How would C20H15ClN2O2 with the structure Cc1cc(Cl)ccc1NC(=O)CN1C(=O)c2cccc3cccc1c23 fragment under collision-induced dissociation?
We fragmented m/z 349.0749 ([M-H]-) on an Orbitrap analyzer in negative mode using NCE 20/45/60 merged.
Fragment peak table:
m/z, Rel. Int., assignment
140.0265, 8, 
152.0498, 3, 
153.0576, 6, 
154.0654, 5, 
166.0055, 3, 
168.0447, 37, C11H6NO-
181.0525, 90, 
182.0602, 35, C12H8NO-
196.0395, 2, 
214.0501, 5, 
349.0739, 100, C20H14ClN2O2-
